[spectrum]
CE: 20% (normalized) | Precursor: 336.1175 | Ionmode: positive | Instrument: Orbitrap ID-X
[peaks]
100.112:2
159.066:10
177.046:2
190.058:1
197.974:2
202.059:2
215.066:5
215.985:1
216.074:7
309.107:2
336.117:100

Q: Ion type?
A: [M+H]+
Q: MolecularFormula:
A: C14H12F3N7
Q: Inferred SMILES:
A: CN(c1nccc(C(F)(F)F)n1)C1CN(c2nccnc2C#N)C1
